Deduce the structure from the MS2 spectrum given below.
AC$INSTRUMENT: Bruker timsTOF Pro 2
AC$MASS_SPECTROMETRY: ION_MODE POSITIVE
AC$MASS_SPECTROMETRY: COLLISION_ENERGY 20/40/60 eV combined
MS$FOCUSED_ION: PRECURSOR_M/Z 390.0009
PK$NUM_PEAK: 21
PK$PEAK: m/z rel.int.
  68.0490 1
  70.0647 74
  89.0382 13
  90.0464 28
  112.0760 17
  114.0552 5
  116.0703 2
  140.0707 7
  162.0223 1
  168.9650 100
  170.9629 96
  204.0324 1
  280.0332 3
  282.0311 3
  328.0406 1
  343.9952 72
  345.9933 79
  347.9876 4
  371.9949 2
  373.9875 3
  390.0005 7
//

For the [M+H]+ case the neutral comes to 390.0009 - 1.0073 = 388.9936 Da.
The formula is C14H16BrNO5S (+0.9 ppm, RDBE 7).
With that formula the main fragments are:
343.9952 C13H15BrNO3S+, loss of formic acid (or H2O + CO) (CH2O2)
168.9650 C7H6Br+, loss of C7H11NO5S
112.0760 C6H10NO+, loss of C8H7BrO4S
90.0464 C7H6+, loss of C7H11BrNO5S
70.0647 C4H8N+, loss of C10H9BrO5S; pyrrolinium (proline/pyrrolidine immonium)
Give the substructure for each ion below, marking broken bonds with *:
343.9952 *C1CCCN1C(=O)CS(=O)(=O)Cc1cccc(Br)c1
168.9650 *Cc1cccc(Br)c1
112.0760 *CC(=O)N1CCCC1*
90.0464 *Cc1cccc(*)c1
In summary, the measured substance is c1cc(Br)cc(CS(=O)(=O)CC(=O)N2CCCC2C(=O)O)c1, of composition C14H16BrNO5S.
